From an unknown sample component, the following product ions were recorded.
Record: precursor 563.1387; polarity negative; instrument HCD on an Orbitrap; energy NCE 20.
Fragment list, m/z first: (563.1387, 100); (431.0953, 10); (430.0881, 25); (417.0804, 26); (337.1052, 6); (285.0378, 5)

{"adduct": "[M-H]-", "formula": "C26H28O14", "np_class": "Shikimates and Phenylpropanoids > Flavonoids > Flavonols", "name": "Kaenpferol 3-xyloside 7-rhamnoside", "smiles": "OC1C(O)C(C)OC(Oc2cc(O)c3c(=O)c(OC4OCC(O)C(O)C4O)c(-c4ccc(O)cc4)oc3c2)C1O", "main_family": "Fabaceae"}
